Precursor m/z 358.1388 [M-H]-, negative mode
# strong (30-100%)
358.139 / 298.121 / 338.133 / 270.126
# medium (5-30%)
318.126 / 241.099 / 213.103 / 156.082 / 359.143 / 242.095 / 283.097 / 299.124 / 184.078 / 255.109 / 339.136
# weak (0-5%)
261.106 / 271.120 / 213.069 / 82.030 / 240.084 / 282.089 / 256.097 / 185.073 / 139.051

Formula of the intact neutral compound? C16H20F3N3O3. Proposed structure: Cn1cc(NC(=O)C2C3CCC(CC3)C2C(F)(F)F)c(=O)n(C)c1=O. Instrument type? Bruker timsTOF Pro 2. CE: 20/40/60 eV combined. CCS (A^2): 182.8.
